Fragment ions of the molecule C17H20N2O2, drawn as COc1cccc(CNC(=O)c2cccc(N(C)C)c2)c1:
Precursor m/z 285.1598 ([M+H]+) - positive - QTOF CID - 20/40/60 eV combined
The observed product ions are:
- 65.0392;0.03
- 77.0390;0.17
- 78.0466;0.10
- 79.0542;0.07
- 91.0550;0.35
- 106.0660;0.48
- 107.0735;0.28
- 120.0817;0.11
- 121.0660;1.00
- 122.0973;0.08
- 134.0610;0.07
- 135.0684;0.06
- 148.0765;0.29
- 163.0876;0.09
- 268.1334;0.03
- 285.1601;0.75
Collision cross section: 172.7
